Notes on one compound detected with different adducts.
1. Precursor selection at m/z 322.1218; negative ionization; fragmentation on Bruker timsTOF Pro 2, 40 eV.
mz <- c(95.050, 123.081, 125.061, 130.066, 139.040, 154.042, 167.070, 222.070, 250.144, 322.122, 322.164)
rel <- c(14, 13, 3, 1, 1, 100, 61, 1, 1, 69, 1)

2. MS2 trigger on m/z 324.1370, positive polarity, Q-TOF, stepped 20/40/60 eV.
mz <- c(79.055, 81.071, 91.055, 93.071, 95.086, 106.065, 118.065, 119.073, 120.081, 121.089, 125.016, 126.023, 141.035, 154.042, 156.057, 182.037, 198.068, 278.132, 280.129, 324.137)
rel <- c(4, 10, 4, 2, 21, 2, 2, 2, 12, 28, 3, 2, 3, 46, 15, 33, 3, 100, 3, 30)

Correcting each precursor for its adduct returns 323.1291 from 322.1218 as [M-H]-, 323.1297 from 324.1370 as [M+H]+.
- Elemental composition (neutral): C17H22ClNO3
- Major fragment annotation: from the [M+H]+ precursor, 278.132 C16H21ClNO+, 182.037 C9H9ClNO+, 154.042 C8H9ClN+, 121.089 C8H11N+, 95.086 C7H11+
- Propose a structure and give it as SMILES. Cc1ccc(N(C)C(=O)CC2CCC(C(=O)O)CC2)cc1Cl
